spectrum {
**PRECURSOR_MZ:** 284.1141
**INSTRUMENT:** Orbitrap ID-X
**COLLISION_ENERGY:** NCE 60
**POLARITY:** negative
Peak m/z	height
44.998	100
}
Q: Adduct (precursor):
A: [M+HCOO]-
Q: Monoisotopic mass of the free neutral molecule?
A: 239.1158
Q: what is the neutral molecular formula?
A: C12H17NO4
Q: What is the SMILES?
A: COc1cc(C(NC(C)=O)C(C)C)oc(=O)c1
Q: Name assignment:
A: Campyrone C
Q: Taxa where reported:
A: Aspergillus niger
